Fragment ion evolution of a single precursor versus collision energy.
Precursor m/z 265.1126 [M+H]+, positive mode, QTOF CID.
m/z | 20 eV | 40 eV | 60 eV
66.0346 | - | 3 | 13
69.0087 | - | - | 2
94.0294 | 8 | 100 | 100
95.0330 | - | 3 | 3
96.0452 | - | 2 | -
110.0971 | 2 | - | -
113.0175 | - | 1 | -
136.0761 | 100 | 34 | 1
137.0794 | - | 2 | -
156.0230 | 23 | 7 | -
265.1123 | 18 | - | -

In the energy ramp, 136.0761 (C8H10NO+) starts as the base peak and 94.0294 (C5H4NO+) ends as it.
FRAGMENTS: 156.0230 C5H6N3OS+, 136.0761 C8H10NO+, 94.0294 C5H4NO+, 66.0346 C4H4N+
FORMULA: C12H16N4OS
SMILES: CCc1nnc(NC(=O)c2cccn2C(C)C)s1
